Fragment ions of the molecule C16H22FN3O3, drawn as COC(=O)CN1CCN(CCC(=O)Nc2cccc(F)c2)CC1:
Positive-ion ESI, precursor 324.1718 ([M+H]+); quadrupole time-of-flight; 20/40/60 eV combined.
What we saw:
mass=83.061, height=72 | mass=97.077, height=93 | mass=98.084, height=768 | mass=111.092, height=105 | mass=112.100, height=50 | mass=156.090, height=45 | mass=171.114, height=1000 | mass=324.172, height=275
Ion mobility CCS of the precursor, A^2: 182.9
